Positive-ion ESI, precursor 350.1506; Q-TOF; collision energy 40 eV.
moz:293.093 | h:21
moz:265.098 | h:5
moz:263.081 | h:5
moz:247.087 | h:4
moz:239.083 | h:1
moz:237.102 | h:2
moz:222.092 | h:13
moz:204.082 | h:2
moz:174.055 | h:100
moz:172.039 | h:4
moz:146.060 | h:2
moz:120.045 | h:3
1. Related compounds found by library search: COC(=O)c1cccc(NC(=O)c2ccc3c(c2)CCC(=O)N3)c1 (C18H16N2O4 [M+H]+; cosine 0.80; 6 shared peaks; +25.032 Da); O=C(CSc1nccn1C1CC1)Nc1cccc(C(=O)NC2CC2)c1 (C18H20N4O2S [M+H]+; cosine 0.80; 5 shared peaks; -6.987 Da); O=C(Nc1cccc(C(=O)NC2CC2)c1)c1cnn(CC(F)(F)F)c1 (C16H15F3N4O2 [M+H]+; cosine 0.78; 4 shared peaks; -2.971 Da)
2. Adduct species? [M+H]+
3. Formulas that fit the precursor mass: C14H25Cl2N5O (-0.8 ppm), C20H19N3O3 (+2.0 ppm), C12H20F5N3O3 (+2.4 ppm), C13H27F3NO2PS (-5.4 ppm), C15H25FNO5P (-6.1 ppm); 64 CHNOPSFCl formulas within 10 ppm
4. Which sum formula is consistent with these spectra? C20H19N3O3
5. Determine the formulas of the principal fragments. 293.093 C17H13N2O3+; 265.098 C16H13N2O2+; 263.081 C16H11N2O2+; 222.092 C15H12NO+; 174.055 C10H8NO2+
6. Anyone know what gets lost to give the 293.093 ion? C3H7N
7. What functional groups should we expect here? amide, lactam, benzene ring
8. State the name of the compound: N-[3-(cyclopropylcarbamoyl)phenyl]-2-oxo-1,2,3,4-tetrahydroquinoline-6-carboxamide
9. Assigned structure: O=C1CCc2cc(C(=O)Nc3cccc(C(=O)NC4CC4)c3)ccc2N1
